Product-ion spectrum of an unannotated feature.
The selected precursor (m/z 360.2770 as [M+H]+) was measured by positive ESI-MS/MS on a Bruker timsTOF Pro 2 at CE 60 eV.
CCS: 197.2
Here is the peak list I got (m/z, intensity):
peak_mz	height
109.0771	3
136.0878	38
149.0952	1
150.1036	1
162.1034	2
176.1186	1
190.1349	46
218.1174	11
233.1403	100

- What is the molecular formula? C20H33N5O
- Elucidated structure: CCc1cc(N2CCC(NC(=O)N3CCCCCC3CC)CC2)ncn1
